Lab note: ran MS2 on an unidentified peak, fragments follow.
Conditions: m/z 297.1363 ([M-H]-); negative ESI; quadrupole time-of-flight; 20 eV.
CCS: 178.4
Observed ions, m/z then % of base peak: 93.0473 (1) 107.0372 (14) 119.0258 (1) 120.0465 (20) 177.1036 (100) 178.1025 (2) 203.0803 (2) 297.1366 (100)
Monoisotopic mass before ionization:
298.1430
What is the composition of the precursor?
C16H17N4O2-
Assign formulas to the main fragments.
177.1036 C10H13N2O-, 120.0465 C7H6NO-
Identify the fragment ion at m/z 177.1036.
C10H13N2O-
Which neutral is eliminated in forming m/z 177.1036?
C6H4N2O
What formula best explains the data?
C16H18N4O2
Equivalents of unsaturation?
10
Groups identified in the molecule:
phenol, aniline nitrogen, urea, benzene ring, pyridine, piperazine
Name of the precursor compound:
4-(4-hydroxyphenyl)-N-(pyridin-4-yl)piperazine-1-carboxamide
Enter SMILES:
c1cc(NC(=O)N2CCN(c3ccc(O)cc3)CC2)ccn1
